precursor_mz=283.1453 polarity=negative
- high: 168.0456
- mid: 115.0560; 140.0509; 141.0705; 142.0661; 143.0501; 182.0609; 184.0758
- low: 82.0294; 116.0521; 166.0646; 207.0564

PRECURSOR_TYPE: [M-H]-
Monoisotopic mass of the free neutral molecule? 284.1525
Formula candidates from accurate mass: C17H20N2O2 (+0.3 ppm), C10H20N8S (-2.1 ppm), C10H17FN8O (+5.8 ppm); 24 CHNOPSFCl formulas within 10 ppm
What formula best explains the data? C17H20N2O2
Any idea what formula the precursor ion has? C17H19N2O2-
Which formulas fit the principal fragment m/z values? 184.0758 C12H10NO-; 182.0609 C12H8NO-; 168.0456 C11H6NO-; 142.0661 C10H8N-; 140.0509 C10H6N-
Assigned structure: Cc1[nH]c(=O)c(C(=O)NCC(C)C)cc1-c1ccccc1
Compound: 6-methyl-N-(2-methylpropyl)-2-oxo-5-phenyl-1,2-dihydropyridine-3-carboxamide
MS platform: Bruker timsTOF Pro 2
Collision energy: 60 eV
Collision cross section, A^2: 176.4
